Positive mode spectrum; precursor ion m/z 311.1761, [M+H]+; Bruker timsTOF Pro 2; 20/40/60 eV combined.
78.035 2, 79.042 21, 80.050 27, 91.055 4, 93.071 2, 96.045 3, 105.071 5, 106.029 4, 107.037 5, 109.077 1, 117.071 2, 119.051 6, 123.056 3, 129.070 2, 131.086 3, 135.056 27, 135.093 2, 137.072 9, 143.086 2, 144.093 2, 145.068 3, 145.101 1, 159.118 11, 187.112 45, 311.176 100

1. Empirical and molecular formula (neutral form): C19H22N2O2
2. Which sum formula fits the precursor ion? C19H23N2O2+
3. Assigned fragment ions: 187.112 C13H15O+, 159.118 C12H15+, 137.072 C7H9N2O+, 135.056 C7H7N2O+, 119.051 C8H7O+, 107.037 C6H5NO+, 80.050 C5H6N+, 79.042 C5H5N+
4. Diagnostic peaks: 91.055 = benzyl/tropylium
5. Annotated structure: Cc1ccc(C2OCCCC2CNC(=O)c2ccncc2)cc1
